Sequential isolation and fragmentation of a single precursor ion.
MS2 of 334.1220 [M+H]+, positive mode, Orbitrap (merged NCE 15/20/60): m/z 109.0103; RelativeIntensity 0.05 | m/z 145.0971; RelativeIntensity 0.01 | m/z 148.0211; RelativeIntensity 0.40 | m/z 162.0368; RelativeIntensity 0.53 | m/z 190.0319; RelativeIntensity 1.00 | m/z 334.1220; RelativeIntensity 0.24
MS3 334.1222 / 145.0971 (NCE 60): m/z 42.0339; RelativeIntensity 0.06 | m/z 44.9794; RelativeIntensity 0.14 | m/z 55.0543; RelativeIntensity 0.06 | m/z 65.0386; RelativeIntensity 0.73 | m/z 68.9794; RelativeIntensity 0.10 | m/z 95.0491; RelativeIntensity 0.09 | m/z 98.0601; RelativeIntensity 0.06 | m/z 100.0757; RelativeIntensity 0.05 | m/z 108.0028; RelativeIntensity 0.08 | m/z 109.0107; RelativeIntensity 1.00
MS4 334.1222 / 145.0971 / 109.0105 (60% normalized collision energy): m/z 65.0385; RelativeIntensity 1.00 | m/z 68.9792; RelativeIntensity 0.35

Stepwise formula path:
C16H20N3O3S+, minus C10H7NOS gives C6H13N2O2+
{"formula": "C16H19N3O3S", "smiles": "NC(=O)C1(O)CCN(C(=O)CCc2nc3ccccc3s2)CC1", "name": "1-[3-(1,3-benzothiazol-2-yl)propanoyl]-4-hydroxypiperidine-4-carboxamide"}
